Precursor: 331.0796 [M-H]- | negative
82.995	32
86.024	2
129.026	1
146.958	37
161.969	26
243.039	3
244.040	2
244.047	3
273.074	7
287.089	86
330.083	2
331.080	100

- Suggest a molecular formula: C13H20N2O4S2
- What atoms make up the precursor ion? C13H19N2O4S2-
- Give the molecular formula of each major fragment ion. 287.089 C12H19N2O2S2-; 146.958 C4H3O2S2-; 82.995 C4H3S-
- In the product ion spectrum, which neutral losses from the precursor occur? CO2 (carbon dioxide) to 287.089
- Enter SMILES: CN(CC(=O)O)C1CCCN(S(=O)(=O)c2cccs2)CC1
- MS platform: Bruker timsTOF Pro 2
- Collision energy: 20/40/60 eV combined
- CCS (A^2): 191.3
